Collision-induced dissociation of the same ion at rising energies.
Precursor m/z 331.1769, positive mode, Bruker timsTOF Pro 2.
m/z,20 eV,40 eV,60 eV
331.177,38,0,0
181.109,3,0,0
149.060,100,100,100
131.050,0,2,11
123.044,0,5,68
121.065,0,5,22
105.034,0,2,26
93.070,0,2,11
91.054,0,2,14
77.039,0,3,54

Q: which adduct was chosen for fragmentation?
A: [M+H]+
Q: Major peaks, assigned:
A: 149.060 C9H9O2+, 131.050 C9H7O+, 123.044 C7H7O2+, 121.065 C8H9O+, 105.034 C7H5O+, 93.070 C7H9+, 91.054 C7H7+, 77.039 C6H5+
Q: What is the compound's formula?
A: C17H22N4O3
Q: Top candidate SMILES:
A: COC1CN(Cc2ccc3c(c2)OCCO3)CC1c1cn(C)nn1
